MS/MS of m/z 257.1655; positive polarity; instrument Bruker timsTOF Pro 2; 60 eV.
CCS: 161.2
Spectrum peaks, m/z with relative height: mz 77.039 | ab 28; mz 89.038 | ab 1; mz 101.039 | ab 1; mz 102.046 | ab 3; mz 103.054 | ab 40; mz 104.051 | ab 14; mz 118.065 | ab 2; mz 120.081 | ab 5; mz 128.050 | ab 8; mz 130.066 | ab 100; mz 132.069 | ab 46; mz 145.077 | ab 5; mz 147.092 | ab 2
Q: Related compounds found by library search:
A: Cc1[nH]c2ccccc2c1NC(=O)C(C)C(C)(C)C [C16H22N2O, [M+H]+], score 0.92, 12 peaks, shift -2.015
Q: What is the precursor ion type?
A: [M+H]+
Q: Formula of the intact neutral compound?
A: C16H20N2O
Q: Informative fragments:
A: 77.039 = phenyl
Q: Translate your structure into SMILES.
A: Cc1[nH]c2ccccc2c1NC(=O)CCC1(C)CC1
Q: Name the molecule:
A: N-(2-methyl-1H-indol-3-yl)-3-(1-methylcyclopropyl)propanamide
